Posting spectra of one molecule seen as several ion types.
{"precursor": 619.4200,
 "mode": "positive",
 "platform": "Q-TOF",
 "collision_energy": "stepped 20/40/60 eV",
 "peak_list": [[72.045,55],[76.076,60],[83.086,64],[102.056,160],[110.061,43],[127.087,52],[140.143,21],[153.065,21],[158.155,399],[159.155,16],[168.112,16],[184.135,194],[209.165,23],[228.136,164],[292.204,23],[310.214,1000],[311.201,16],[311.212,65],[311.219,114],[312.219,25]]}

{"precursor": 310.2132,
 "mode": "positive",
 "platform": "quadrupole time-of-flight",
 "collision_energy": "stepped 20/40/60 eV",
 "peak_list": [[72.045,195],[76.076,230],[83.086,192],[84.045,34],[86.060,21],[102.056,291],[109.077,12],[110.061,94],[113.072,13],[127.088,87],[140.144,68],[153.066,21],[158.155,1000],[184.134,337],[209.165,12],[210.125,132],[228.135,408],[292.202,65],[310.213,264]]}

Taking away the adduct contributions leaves 309.2064 from 619.4200 as [2M+H]+, 309.2059 from 310.2132 as [M+H]+.
FORMULA	C16H27N3O3
FRAGMENTS	from the [2M+H]+ precursor, 310.214 C16H28N3O3+, 228.136 C10H18N3O3+, 184.135 C10H18NO2+, 158.155 C9H20NO+, 102.056 C4H8NO2+
SMILES	CCc1noc(C)c1NC(=O)N(CC(C)O)C1CCCCC1
